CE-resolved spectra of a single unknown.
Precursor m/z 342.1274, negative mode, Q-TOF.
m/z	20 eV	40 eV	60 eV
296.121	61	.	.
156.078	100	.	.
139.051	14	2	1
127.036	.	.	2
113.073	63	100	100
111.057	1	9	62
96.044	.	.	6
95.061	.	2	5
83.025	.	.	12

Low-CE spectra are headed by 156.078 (C6H10N3O2-); high-CE spectra are headed by 113.073 (C5H9N2O-).
ADDUCT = [M+HCOO]-
FRAGMENTS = 296.121 C14H16F2N3O2-; 156.078 C6H10N3O2-; 139.051 C6H7N2O2-; 113.073 C5H9N2O-; 111.057 C5H7N2O-; 83.025 C3H3N2O-
FORMULA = C14H17F2N3O2
SMILES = O=C(CNC(=O)NCCc1cccc(F)c1F)NC1CC1
NAME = N-cyclopropyl-2-({[2-(2,3-difluorophenyl)ethyl]carbamoyl}amino)acetamide
